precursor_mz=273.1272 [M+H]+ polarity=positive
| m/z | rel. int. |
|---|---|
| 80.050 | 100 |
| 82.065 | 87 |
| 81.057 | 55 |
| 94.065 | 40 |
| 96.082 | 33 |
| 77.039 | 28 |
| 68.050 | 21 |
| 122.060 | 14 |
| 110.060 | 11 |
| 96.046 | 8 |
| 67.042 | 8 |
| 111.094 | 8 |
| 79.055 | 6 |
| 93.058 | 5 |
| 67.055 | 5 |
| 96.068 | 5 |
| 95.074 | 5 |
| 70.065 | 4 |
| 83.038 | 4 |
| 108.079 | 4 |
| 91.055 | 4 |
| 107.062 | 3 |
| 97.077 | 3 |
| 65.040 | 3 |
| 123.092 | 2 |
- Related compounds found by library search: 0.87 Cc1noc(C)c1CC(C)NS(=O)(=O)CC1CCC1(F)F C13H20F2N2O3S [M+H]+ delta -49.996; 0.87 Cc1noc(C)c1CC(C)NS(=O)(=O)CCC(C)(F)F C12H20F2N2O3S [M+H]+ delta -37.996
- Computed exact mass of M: 272.1195
- Identify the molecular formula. C12H20N2O3S
- Give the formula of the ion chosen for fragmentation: C12H21N2O3S+
- Major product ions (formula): 96.082 C6H10N+; 94.065 C6H8N+; 82.065 C5H8N+; 81.057 C5H7N+; 80.050 C5H6N+
- Determine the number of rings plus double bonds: 4
- Report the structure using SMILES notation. Cc1noc(C)c1CC(C)NS(=O)(=O)C1CCC1
- Which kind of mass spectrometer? Bruker timsTOF Pro 2
- Which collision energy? 60 eV
- CCS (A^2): 157.4
